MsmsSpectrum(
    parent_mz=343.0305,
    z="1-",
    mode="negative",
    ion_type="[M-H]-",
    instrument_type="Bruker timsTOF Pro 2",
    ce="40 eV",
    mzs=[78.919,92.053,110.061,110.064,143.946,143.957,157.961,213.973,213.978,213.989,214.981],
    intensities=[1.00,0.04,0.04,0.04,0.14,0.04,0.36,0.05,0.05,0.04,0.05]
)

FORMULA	C13H17BrN2O4
SMILES	Cn1cc(Br)cc1C(=O)N(CC(=O)O)C1CCOCC1
NAME	2-[1-(4-bromo-1-methyl-1H-pyrrol-2-yl)-N-(oxan-4-yl)formamido]acetic acid
